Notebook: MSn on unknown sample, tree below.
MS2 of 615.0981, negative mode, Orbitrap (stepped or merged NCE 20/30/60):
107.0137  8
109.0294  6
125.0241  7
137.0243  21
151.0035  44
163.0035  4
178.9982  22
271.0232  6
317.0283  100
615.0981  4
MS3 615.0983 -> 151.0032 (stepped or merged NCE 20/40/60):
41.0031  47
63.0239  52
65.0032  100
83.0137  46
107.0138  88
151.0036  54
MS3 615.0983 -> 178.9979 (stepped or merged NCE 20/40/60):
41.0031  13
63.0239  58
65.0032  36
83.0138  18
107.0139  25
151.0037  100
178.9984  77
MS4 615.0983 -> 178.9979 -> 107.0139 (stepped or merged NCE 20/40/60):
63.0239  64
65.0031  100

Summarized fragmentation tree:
C28H23O16- -(C21H20O12)-> C7H3O4-
C28H23O16- -(C20H20O11)-> C8H3O5- -(C2O3)-> C6H3O2-
Question: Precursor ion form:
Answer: [M-H]-
Question: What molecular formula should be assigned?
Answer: C28H24O16
Question: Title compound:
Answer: Gallomyricitrin
Question: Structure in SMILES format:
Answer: c1(O)cc(C(=O)OC2C(Oc3c(-c4cc(O)c(O)c(O)c4)oc4cc(O)cc(O)c4c3=O)OC(C)C(O)C2O)cc(O)c1O
Question: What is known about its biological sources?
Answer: Phedimus selskianus, Morella rubra
